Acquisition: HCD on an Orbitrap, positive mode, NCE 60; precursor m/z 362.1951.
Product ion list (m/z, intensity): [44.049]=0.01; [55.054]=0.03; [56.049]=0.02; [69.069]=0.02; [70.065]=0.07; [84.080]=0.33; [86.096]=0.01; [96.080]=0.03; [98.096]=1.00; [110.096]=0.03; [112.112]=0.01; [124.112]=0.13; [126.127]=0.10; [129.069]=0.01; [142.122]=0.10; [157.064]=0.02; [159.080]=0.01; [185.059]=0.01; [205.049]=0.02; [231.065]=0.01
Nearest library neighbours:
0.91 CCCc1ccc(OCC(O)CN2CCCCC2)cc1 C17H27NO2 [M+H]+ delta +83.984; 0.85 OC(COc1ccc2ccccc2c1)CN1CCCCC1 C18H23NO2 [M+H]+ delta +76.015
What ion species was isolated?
[M+H]+
Formula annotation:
C20H27NO5
Formula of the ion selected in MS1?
C20H28NO5+
Annotate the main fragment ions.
142.122 C8H16NO+; 126.127 C8H16N+; 124.112 C8H14N+; 110.096 C7H12N+; 98.096 C6H12N+; 84.080 C5H10N+; 70.065 C4H8N+; 55.054 C4H7+
Write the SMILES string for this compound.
CCOC(=O)c1oc2cccc(OCC(O)CN3CCCCC3)c2c1C
